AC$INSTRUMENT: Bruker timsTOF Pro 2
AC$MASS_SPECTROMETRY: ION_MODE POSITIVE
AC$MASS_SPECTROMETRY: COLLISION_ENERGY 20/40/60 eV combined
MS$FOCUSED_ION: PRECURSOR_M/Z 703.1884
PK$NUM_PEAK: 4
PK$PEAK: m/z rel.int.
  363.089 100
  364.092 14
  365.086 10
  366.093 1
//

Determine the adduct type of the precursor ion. [2M+Na]+
State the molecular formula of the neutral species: C16H18ClFN2O3
